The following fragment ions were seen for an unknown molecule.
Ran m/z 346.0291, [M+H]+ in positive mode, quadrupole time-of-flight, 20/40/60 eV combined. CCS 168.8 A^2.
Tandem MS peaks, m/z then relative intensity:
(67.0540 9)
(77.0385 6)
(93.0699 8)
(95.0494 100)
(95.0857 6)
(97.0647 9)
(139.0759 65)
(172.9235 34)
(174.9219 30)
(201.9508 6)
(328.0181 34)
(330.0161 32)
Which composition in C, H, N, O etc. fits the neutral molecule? C13H16BrNO5
Name: 3-[(5-bromofuran-2-yl)formamido]-2-(oxan-4-yl)propanoic acid
Give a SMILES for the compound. O=C(NCC(C(=O)O)C1CCOCC1)c1ccc(Br)o1
